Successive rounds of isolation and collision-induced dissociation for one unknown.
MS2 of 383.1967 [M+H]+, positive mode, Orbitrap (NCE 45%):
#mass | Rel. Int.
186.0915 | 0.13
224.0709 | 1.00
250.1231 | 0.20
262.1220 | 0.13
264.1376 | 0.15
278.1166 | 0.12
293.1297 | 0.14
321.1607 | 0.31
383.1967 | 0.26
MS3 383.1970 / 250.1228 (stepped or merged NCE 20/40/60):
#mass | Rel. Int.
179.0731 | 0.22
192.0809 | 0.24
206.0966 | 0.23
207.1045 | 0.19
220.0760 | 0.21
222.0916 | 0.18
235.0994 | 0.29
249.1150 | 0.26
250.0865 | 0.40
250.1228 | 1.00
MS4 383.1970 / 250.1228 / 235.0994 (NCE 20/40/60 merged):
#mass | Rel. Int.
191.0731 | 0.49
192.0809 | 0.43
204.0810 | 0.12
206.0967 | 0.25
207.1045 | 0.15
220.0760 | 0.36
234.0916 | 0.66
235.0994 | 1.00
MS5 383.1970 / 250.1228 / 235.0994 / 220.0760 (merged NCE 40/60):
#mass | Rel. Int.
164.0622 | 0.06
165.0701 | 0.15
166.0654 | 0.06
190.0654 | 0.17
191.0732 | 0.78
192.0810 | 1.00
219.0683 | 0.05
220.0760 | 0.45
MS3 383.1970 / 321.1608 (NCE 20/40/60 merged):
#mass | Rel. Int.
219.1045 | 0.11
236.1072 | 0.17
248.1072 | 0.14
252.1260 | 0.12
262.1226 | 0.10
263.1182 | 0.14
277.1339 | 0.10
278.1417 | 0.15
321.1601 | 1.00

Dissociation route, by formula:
C22H27N2O4+, minus C5H11NO3 gives C17H16NO+, minus CH3 gives C16H13NO+, minus CH3 gives C15H10NO+
C22H27N2O4+, minus C2H6O2 gives C20H21N2O2+
{"formula": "C22H26N2O4", "smiles": "CC=C1CN2CCC34C(=Nc5ccc(OC)cc53)C2CC1C4(CO)C(=O)OC", "name": "Nerbobscurine"}
